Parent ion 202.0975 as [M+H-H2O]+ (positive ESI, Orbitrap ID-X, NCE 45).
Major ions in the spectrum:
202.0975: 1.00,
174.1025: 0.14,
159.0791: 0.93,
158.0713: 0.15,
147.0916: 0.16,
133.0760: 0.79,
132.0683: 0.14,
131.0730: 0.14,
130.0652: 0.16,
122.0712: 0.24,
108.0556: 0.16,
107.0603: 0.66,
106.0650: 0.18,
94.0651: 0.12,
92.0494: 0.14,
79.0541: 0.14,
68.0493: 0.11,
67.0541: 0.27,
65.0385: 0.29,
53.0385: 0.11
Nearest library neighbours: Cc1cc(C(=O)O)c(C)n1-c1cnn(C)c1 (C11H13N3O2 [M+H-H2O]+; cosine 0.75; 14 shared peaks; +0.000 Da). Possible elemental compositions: C11H13N3O2 (+0.1 ppm), C6H14ClN7 (+4.0 ppm). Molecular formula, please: C11H13N3O2. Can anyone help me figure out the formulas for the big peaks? 159.0791 C9H9N3+, 158.0713 C9H8N3+, 106.0650 C7H8N+, 92.0494 C6H6N+, 79.0541 C6H7+. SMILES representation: n1(-c2ccn(C)n2)c(C)cc(C(=O)O)c1C.
